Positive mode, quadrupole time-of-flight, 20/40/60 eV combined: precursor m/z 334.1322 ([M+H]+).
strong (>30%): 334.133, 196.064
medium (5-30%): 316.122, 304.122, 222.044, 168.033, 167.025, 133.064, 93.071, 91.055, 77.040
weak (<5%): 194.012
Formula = C17H20ClN3O2
Name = N-(5-chloro-1-ethyl-1H-1,3-benzodiazol-2-yl)-6-oxaspiro[2.5]octane-1-carboxamide
Smiles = c1c(Cl)ccc2c1nc(NC(=O)C1CC13CCOCC3)n2CC
